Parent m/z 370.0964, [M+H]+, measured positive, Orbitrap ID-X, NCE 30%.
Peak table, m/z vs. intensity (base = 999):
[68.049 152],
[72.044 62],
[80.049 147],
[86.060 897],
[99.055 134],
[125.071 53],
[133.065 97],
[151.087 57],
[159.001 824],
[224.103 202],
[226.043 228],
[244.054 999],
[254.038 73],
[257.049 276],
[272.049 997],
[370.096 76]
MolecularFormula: C16H17ClFN3O4. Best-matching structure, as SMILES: CCc1nnc(C2CC(O)CN2C(=O)COc2ccc(F)c(Cl)c2)o1.
